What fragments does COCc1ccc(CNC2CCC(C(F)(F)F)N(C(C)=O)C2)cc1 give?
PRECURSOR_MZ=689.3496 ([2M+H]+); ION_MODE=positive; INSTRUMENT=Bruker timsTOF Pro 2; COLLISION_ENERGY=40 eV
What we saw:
Medium [5 to 30%]	152.0691
Tall [over 30%]	135.0809,313.1523
Ion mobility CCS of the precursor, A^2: 242.7
